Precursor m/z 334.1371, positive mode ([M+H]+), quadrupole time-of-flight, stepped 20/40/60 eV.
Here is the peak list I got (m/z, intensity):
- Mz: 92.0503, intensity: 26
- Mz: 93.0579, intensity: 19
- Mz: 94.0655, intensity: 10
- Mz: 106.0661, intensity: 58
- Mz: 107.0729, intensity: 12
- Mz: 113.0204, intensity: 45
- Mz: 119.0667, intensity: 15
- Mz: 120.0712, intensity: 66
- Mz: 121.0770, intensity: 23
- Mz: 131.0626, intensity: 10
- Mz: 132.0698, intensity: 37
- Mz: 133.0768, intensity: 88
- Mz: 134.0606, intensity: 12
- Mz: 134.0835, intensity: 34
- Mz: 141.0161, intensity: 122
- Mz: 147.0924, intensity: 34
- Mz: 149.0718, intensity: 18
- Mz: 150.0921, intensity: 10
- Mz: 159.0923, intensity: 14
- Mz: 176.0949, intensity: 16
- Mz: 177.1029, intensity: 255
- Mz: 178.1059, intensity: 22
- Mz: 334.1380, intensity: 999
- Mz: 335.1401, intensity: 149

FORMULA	C17H17F2N3O2
SMILES	c1cc(CNC(=O)c2cc(F)ccc2F)nc(N2CCOCC2)c1
